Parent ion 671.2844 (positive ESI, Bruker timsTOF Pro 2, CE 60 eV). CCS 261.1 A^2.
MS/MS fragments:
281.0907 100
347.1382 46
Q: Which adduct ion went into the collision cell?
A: [2M+Na]+
Q: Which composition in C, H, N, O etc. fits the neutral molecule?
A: C19H20N2O3
Q: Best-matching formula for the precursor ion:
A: C38H40N4NaO6+
Q: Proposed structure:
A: N1(C(=O)CC2Oc3ccccc3NC2=O)CC2C3C=CC(C3)C2C1
Q: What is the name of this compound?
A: 2-{2-[(2R,6S)-4-azatricyclo[5.2.1.0,2,6]dec-8-en-4-yl]-2-oxoethyl}-3,4-dihydro-2H-1,4-benzoxazin-3-one
